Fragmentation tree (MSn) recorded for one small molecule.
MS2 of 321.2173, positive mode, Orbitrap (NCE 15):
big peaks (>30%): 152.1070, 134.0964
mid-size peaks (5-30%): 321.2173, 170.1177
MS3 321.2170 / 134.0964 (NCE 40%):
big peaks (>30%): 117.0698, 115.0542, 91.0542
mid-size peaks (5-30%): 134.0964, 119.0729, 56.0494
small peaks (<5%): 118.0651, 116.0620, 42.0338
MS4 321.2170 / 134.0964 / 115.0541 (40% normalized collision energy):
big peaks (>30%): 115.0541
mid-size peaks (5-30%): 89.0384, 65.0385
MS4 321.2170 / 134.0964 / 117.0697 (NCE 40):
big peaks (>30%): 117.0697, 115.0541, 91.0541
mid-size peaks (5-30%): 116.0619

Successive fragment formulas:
C18H29N2O3+, minus C9H17NO3 gives C9H12N+, minus H5N gives C9H7+
C18H29N2O3+, minus C9H17NO3 gives C9H12N+, minus H3N gives C9H9+
Which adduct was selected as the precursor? [M+H]+
Empirical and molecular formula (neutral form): C18H28N2O3
What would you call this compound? Dap-NE
Top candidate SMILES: COC(C1CCCN1)C(C)C(=O)NC(C)C(O)c1ccccc1
